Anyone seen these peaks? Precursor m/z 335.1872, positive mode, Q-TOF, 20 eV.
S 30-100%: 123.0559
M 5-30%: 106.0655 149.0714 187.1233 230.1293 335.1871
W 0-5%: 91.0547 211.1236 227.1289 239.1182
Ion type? [M+H]+. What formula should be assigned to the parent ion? C20H23N4O+. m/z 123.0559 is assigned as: C6H7N2O+. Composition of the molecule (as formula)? C20H22N4O. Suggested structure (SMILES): Cc1c(C(=O)N(Cc2ccccc2)C(C)c2ccccn2)cnn1C.
